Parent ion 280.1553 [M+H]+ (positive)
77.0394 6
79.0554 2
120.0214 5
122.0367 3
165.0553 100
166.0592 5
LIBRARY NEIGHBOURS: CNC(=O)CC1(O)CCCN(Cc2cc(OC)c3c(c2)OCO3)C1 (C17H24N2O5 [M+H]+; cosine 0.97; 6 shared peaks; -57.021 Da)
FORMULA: C15H21NO4
FRAGMENTS: 165.0553 C9H9O3+, 120.0214 C7H4O2+, 77.0394 C6H5+
DIAGNOSTIC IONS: 77.0394 = phenyl
RDBE: 6
SMILES: COc1cc(CN2CC(C)OC(C)C2)cc2c1OCO2
INSTRUMENT: Bruker timsTOF Pro 2
COLLISION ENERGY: 40 eV
CCS: 167.4
